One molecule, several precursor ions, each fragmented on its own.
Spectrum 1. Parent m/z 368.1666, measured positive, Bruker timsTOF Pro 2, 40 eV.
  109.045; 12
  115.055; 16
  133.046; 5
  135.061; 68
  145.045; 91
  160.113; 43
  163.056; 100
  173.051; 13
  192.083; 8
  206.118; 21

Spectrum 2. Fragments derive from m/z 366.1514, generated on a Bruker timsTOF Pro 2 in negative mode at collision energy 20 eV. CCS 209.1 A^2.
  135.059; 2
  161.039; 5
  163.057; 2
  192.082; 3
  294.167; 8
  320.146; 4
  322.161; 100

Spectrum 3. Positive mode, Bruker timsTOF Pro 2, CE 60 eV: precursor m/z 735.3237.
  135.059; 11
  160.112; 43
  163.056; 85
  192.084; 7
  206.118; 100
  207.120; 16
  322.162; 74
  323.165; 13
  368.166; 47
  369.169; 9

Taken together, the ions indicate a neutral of 367.1593 from 368.1666 as [M+H]+; 367.1587 from 366.1514 as [M-H]-; 367.1582 from 735.3237 as [2M+H]+.
Formula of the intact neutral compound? C22H22FNO3. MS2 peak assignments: from the [M+H]+ precursor, 163.056 C10H8FO+; 160.113 C11H14N+; 145.045 C10H6F+; 135.061 C9H8F+; 109.045 C7H6F+. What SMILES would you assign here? O=C(O)C1(c2ccccc2)CCN(C(=O)C2CC2c2ccc(F)cc2)CC1.
